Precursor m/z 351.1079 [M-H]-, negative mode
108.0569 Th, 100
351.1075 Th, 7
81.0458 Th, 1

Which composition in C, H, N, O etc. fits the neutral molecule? C16H15F3N4O2. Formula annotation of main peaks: 108.0569 C5H6N3-. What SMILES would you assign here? Cc1nnccc1NC(=O)NC1(c2cccc(OC(F)(F)F)c2)CC1. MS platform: Bruker timsTOF Pro 2. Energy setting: 20/40/60 eV combined. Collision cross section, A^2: 182.9.
